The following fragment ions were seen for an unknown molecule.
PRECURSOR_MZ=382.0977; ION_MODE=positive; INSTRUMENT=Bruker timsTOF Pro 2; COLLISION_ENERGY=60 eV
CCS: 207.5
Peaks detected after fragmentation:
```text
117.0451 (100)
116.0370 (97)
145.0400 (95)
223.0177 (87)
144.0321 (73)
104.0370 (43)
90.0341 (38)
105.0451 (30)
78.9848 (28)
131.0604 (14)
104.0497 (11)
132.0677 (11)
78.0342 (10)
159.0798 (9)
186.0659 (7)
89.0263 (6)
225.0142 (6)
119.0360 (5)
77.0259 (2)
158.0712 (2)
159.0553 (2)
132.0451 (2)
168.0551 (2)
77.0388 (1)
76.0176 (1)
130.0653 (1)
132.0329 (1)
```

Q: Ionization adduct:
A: [M+H]+
Q: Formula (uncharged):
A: C18H15N5O3S
Q: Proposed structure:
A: c1c(NC(=O)c2nc(S(C)(=O)=O)n3ccccc23)cccc1-c1cn[nH]c1
